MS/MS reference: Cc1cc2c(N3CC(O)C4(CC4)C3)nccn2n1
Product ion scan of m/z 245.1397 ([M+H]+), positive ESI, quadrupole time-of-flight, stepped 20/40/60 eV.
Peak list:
strong (>30%): 227.1298 245.1402
medium (5-30%): 77.0395 120.0562 132.0563 134.0709 147.0676 148.0751 149.0822 161.0827 170.0716 185.0836 199.0984
